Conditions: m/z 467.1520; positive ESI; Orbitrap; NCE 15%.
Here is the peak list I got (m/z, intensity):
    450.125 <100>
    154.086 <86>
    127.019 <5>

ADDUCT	[M+NH4]+
CANDIDATE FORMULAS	C24H17F2N3O4 (-1.2 ppm), C21H24ClN3O4S (+1.3 ppm), C18H25ClFN3O5S (-1.3 ppm); 140 CHNOPSFCl formulas within 5 ppm
FORMULA	C21H24ClN3O4S
FRAGMENTS	450.125 C21H25ClN3O4S+; 154.086 C8H12NO2+; 127.019 C9H3O+
SMILES	CCC1CC(C(=O)Nc2ccc(C)c(S(=O)(=O)Nc3ccc(Cl)cc3)c2)CC(=O)N1
